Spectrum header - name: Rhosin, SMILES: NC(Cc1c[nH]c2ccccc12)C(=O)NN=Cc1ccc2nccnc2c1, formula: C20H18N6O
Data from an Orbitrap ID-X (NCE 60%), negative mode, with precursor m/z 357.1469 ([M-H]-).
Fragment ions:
high [>30%]: 143.0614 | mid [5-30%]: 171.0676 [C9H7N4-], 144.0566, 41.9982 [CNO-], 117.0456, 71.0247 [C2H3N2O-], 161.0721, 157.0770 [C10H9N2-] | low [<5%]: 141.0456 [C9H5N2-], 130.0660 [C9H8N-], 134.0247, 169.0520 [C9H5N4-], 186.0558
